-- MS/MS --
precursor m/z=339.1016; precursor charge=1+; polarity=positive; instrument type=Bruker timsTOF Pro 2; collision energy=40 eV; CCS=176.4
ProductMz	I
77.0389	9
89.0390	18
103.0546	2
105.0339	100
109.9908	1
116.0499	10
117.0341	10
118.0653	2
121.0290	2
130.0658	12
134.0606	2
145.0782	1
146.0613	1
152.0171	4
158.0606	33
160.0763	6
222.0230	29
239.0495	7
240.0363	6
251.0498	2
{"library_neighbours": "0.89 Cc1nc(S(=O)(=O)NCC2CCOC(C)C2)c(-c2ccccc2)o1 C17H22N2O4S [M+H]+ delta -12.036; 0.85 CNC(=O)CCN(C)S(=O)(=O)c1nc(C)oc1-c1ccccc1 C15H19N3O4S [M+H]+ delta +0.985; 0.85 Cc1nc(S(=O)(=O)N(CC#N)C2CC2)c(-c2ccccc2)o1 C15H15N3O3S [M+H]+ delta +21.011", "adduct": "[M+H]+", "formula": "C15H18N2O5S", "fragments": "222.0230 C10H8NO3S+, 158.0606 C10H8NO+, 130.0658 C9H8N+", "rdbe": "8", "groups": "ester; sulfonamide; benzene ring", "smiles": "CCOC(=O)CCNS(=O)(=O)c1nc(C)oc1-c1ccccc1"}
